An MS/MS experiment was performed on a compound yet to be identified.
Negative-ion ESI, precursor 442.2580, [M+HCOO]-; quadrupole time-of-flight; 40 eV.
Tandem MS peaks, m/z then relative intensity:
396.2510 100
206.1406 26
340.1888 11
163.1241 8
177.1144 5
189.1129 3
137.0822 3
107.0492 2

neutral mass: 397.2590
formula: C21H31N7O
rdbe: 10
groups: amide; tertiary amine; pyrrolidine; pyrazole; pyrimidine
smiles: CCC(C)n1ncc(C(=O)N2CCC(N(C)Cc3nccc(N)n3)C2)c1C1CC1
